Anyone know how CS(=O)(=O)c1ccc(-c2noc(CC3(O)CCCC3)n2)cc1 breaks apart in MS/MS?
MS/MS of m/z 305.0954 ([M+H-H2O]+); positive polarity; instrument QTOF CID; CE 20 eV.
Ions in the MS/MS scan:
pic 67.0552 / 24 | pic 79.0543 / 125 | pic 81.0702 / 999 |
pic 109.0659 / 74 | pic 160.0638 / 32 | pic 197.0383 / 265 |
pic 198.1156 / 86 | pic 223.0183 / 53 | pic 226.1102 / 259 |
pic 305.0947 / 181
